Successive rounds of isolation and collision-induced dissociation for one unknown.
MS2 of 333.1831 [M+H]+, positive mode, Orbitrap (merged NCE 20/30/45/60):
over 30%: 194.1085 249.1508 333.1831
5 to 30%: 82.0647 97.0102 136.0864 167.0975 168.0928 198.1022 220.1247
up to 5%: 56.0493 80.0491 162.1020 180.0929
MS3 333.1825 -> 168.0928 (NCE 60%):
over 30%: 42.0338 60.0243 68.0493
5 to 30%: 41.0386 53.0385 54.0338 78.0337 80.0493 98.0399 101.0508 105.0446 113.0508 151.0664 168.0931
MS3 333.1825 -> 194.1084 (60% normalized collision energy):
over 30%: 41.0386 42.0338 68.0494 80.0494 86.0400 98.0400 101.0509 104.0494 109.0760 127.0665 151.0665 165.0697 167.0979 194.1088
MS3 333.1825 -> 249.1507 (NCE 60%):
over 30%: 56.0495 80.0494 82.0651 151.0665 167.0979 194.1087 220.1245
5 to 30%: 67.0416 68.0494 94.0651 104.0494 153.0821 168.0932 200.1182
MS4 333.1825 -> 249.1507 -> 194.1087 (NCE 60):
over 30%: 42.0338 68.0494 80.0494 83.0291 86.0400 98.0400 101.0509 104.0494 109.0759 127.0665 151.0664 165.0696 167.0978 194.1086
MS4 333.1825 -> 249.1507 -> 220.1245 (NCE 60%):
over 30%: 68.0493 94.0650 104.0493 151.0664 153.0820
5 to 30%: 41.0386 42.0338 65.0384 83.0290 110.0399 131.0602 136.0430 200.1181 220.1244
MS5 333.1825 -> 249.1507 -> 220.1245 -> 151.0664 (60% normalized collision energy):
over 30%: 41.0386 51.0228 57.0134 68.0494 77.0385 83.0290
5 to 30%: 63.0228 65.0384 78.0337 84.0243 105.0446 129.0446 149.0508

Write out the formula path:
C16H22FN6O+ -(C8H11N3O)-> C8H11FN3+
C16H22FN6O+ -(C6H9N3O)-> C10H13FN3+
C16H22FN6O+ -(C3H4N2O)-> C13H18FN4+ -(C3H5N)-> C10H13FN3+
C16H22FN6O+ -(C3H4N2O)-> C13H18FN4+ -(CH3N)-> C12H15FN3+ -(C4H7N)-> C8H8FN2+
- Composition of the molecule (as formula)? C16H21FN6O
- Inferred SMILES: Cc1nnc(CN2CCN(c3nc(C4CC4)nc(C)c3F)CC2)o1
